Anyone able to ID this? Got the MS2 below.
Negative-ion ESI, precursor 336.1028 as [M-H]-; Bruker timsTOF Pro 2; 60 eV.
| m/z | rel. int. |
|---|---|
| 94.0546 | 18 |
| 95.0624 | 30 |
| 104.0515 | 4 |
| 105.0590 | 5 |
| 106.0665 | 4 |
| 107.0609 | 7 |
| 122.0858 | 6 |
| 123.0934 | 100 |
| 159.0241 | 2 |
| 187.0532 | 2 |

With [M-H]- as the ion type, we get M = 336.1028 + 1.0073 = 337.1101.
Note: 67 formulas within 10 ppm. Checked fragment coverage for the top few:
C15H19N3O4S +1.3 ppm, 99%
C18H16ClN5 +1.9 ppm, 100%
C16H15N7S -2.6 ppm, 100%
C10H14F3N7O3 -2.8 ppm, 100%
Explained-intensity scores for C15H19N3O4S and C18H16ClN5 are indistinguishable; the molecular formula is C15H19N3O4S (+1.3 ppm, RDBE 8).
Assign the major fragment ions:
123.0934 C7H11N2-, loss of C8H7NO4S
122.0858 C7H10N2-, loss of C8H8NO4S
107.0609 C6H7N2-, loss of C9H11NO4S
106.0665 C7H8N-, loss of C8H10N2O4S
105.0590 C7H7N-, loss of C8H11N2O4S
104.0515 C7H6N-, loss of C8H12N2O4S
95.0624 C5H7N2-, loss of C10H11NO4S
94.0546 C5H6N2-, loss of C10H12NO4S
Cleaved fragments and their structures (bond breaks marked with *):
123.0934 *c1c(C)nn(CC)c1C
122.0858 *c1c(C)nn(CC)c1C
106.0665 *Nc1ccc(*)cc1C
105.0590 *Nc1ccc(*)cc1C
All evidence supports C15H19N3O4S with the connectivity CCn1nc(C)c(S(=O)(=O)Nc2ccc(C(=O)O)cc2C)c1C.
